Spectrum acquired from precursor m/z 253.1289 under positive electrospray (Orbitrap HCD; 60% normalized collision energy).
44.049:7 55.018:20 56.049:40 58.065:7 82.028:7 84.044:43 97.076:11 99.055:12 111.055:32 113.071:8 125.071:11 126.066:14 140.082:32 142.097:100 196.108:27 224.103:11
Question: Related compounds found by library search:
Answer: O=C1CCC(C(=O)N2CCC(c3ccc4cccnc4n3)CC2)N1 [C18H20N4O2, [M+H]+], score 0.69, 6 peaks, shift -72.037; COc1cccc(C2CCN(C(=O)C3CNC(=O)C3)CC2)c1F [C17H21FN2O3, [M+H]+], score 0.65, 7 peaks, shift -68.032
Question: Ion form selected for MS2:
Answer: [M+H]+
Question: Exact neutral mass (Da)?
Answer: 252.1222
Question: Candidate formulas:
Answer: C11H24O2S2 (-0.6 ppm), C9H18F2N4S (-1.6 ppm), C11H16N4O3 (-2.4 ppm), C10H20O7 (+2.9 ppm), C11H19ClF2N2 (+4.5 ppm); 6 CHNOPSFCl formulas within 5 ppm
Question: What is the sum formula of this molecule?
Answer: C11H16N4O3
Question: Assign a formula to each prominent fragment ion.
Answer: 142.097 C6H12N3O+, 84.044 C4H6NO+, 56.049 C3H6N+
Question: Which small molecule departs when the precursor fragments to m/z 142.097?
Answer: C5H5NO2
Question: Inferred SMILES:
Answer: O=C1CC(C(=O)N2CCN3C(=O)NCC3C2)CN1
